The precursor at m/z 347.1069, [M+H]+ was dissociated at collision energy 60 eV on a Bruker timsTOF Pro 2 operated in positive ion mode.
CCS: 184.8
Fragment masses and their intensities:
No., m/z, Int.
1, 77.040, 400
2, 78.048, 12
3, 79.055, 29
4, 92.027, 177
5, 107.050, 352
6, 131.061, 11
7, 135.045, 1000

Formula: C17H18N2O4S
Name: N-(1-methanesulfonyl-2,3-dihydro-1H-indol-4-yl)-4-methoxybenzamide
Smiles: COc1ccc(C(=O)Nc2cccc3c2CCN3S(C)(=O)=O)cc1
